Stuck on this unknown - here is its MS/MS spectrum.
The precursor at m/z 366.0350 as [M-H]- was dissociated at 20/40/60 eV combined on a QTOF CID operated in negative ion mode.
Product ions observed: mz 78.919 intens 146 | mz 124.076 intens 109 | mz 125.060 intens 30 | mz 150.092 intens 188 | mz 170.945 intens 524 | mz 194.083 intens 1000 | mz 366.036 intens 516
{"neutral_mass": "367.0419", "precursor_ion": "C16H17BrNO4-", "fragments": "194.083 C10H12NO3-, 170.945 C6H4BrO-, 150.092 C9H12NO-, 124.076 C7H10NO-, 78.919 Br-", "diagnostic_ions": "78.919 = bromide", "formula": "C16H18BrNO4", "rdbe": "8", "groups": "carboxylic acid; amide; benzene ring; aryl bromide", "smiles": "C1CC=CCC1C(=O)NCC(Oc1ccc(Br)cc1)C(=O)O"}
